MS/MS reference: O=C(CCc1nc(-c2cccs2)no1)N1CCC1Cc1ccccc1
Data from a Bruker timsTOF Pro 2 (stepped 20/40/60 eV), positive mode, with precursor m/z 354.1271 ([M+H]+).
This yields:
[131.0859, 100] [C10H11+]; [91.0548, 64] [C7H7+]; [230.1182, 45]; [179.0278, 22] [C8H7N2OS+]; [207.0228, 14]; [116.0624, 14] [C9H8+]; [100.0398, 14]; [136.0220, 12]; [129.0703, 10] [C10H9+]; [354.1279, 10] [C19H20N3O2S+]; [115.0547, 6] [C9H7+]; [100.0220, 3]; [103.0548, 3] [C8H7+]; [124.0760, 3] [C7H10NO+]; [110.0063, 2]; [152.0707, 2]; [125.0176, 2] [C5H5N2S+]
CCS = 184.5
